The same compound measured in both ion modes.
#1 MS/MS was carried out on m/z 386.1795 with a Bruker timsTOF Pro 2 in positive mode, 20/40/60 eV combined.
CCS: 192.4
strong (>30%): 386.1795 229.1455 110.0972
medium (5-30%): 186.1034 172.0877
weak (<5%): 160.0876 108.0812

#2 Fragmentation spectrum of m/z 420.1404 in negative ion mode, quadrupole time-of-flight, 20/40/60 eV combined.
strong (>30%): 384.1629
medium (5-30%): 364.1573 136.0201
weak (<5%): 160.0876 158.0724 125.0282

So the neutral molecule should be 385.1722 from 386.1795 as [M+H]+, 385.1710 from 420.1404 as [M+Cl]-.
Q: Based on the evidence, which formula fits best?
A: C20H21F2N5O
Q: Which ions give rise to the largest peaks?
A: from the [M+Cl]- precursor, 384.1629 C20H20F2N5O-; 364.1573 C20H19FN5O-; 160.0876 C9H10N3-; 136.0201 C7H3FNO-
Q: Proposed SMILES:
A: CC(C(=O)Nc1cc(F)ccc1F)N1CCC(c2nnc3ccccn23)CC1
